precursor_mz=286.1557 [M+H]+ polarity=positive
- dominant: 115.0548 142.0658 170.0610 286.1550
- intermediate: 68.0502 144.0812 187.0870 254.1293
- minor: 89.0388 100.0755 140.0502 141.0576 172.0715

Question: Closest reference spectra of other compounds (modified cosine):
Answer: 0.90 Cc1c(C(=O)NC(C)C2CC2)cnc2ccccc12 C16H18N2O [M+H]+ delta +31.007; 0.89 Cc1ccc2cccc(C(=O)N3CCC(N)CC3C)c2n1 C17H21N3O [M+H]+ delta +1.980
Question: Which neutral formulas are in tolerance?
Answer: C8H21ClFN7O (+1.4 ppm), C16H19N3O2 (+2.4 ppm), C8H23N5O4S (+4.7 ppm), C10H21F2N3O4 (-5.6 ppm); 20 CHNOPSFCl formulas within 10 ppm
Question: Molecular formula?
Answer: C16H19N3O2
Question: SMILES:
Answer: COC1CNCC1NC(=O)c1ccc2nc(C)ccc2c1
Question: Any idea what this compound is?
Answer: N-(4-methoxypyrrolidin-3-yl)-2-methylquinoline-6-carboxamide
Question: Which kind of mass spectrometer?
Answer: Bruker timsTOF Pro 2
Question: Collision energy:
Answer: 20/40/60 eV combined
Question: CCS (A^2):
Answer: 174.3
